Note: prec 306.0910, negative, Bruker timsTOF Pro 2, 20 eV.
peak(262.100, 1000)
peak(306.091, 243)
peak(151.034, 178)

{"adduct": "[M-H]-", "formula": "C16H18ClNO3", "fragments": "262.100 C15H17ClNO-; 151.034 C9H8Cl-", "neutral_losses": "CO2 (carbon dioxide) to 262.100", "groups": "carboxylic acid, amide, benzene ring, pyrrolidine, aryl chloride", "smiles": "O=C(O)CC1CCCN1C(=O)C1(c2ccc(Cl)cc2)CC1"}
